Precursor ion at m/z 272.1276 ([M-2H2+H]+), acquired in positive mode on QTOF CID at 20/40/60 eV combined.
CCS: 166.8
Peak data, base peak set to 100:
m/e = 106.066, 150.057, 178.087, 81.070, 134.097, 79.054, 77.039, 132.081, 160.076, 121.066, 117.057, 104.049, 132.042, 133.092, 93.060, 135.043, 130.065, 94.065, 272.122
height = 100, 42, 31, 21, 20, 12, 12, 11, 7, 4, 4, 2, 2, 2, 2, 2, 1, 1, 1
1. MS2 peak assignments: 178.087 C10H12NO2+, 150.057 C8H8NO2+, 134.097 C9H12N+, 106.066 C7H8N+, 81.070 C6H9+
2. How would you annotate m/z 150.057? C8H8NO2+
3. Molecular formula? C16H21NO3
4. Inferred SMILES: CC(C)CCC(=O)N1CCCc2c(C(=O)O)cccc21
5. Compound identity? 1-(4-methylpentanoyl)-1,2,3,4-tetrahydroquinoline-5-carboxylic acid
